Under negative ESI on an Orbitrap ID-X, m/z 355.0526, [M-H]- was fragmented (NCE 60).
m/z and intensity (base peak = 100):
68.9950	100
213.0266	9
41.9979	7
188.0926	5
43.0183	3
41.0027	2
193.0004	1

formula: C13H10F6N2O3
fragments: 41.9979 CNO-
diagnostic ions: 41.9979 = cyanate
groups: imide; aniline nitrogen; carbamate; benzene ring; trifluoromethyl
smiles: CCOC(=O)N1C(=O)c2ccccc2NC1(C(F)(F)F)C(F)(F)F
